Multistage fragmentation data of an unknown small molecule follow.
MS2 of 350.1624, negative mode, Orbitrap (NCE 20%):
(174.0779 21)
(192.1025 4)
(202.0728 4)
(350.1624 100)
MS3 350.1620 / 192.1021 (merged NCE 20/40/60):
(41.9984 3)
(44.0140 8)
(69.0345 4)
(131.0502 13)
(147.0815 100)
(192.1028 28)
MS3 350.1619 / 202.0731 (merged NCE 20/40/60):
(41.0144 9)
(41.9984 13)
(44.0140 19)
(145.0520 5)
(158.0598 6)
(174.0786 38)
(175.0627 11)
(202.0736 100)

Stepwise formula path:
C19H20N5O2-, minus C8H6N4 gives C11H14NO2-
C19H20N5O2-, minus C10H12O gives C9H8N5O-
{"adduct": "[M-H]-", "formula": "C19H21N5O2", "smiles": "CC(O)(CCc1ccccc1)C(=O)NCc1nc(-c2ccccn2)n[nH]1"}
